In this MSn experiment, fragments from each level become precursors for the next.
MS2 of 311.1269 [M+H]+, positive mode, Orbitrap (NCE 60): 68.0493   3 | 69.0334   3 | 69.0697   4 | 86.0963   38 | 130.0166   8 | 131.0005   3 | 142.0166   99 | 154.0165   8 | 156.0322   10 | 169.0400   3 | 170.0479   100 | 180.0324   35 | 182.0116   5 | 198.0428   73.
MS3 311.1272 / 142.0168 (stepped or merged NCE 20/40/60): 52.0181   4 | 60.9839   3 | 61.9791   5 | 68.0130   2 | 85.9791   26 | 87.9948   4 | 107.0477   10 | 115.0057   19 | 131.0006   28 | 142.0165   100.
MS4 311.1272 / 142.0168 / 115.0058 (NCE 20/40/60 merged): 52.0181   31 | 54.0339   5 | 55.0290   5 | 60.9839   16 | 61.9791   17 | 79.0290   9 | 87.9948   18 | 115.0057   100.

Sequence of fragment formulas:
C14H20ClN4O2+, minus C9H15NO2 gives C5H5ClN3+, minus CHN gives C4H4ClN2+
{"formula": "C14H19ClN4O2", "smiles": "O=C(C1CN(c2ncc(Cl)cn2)CCO1)N1CCCCC1"}
